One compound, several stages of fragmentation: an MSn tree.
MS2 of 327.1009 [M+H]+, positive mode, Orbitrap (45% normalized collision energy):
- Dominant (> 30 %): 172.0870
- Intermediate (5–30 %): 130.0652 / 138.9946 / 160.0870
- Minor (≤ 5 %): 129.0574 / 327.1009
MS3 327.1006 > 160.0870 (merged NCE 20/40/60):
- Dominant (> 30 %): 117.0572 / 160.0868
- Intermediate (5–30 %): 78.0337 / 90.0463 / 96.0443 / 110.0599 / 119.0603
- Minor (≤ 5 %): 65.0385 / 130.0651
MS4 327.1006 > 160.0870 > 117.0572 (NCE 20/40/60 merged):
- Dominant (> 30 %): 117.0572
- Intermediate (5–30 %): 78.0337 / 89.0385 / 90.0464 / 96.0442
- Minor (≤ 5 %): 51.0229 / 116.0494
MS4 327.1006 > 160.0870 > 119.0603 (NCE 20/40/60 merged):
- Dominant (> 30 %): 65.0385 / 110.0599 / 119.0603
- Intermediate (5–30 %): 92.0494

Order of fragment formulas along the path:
C17H16ClN4O+ -(C8H6ClNO)-> C9H10N3+ -(CH3N2)-> C8H7N+
C17H16ClN4O+ -(C8H6ClNO)-> C9H10N3+ -(C2H3N)-> C7H7N2+
1. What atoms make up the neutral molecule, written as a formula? C17H15ClN4O
2. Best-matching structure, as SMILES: Cn1nc(-c2ccccn2)cc1CNC(=O)c1cccc(Cl)c1
